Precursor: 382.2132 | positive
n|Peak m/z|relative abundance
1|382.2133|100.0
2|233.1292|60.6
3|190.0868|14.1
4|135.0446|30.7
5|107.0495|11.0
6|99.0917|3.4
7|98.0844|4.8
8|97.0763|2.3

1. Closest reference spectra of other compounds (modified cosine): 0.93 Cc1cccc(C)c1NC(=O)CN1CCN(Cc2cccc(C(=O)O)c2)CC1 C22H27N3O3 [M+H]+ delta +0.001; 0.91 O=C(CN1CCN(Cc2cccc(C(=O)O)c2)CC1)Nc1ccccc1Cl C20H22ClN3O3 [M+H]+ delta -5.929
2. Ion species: [M+H]+
3. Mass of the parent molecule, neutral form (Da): 381.2052
4. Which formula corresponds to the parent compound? C22H27N3O3
5. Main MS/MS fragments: 233.1292 C13H17N2O2+; 190.0868 C11H12NO2+; 135.0446 C8H7O2+; 107.0495 C7H7O+; 99.0917 C5H11N2+; 98.0844 C5H10N2+
6. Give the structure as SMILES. Cc1cccc(C)c1NC(=O)CN1CCN(Cc2ccc(C(=O)O)cc2)CC1
7. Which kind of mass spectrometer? Bruker timsTOF Pro 2
8. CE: 20/40/60 eV combined
9. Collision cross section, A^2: 190.2
